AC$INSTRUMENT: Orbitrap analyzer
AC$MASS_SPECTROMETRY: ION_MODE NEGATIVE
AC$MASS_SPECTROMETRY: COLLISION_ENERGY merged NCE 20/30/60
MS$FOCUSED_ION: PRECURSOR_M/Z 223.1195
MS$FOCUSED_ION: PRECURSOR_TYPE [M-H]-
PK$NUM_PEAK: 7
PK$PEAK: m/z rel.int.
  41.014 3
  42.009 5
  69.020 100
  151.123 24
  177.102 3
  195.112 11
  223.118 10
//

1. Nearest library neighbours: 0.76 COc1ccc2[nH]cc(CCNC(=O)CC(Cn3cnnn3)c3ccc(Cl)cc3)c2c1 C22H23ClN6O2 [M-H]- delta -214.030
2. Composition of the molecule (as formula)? C10H16N4O2
3. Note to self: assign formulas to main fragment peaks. 69.020 CHN4-
4. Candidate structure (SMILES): O=C(O)CC1(Cn2cnnn2)CCCCC1
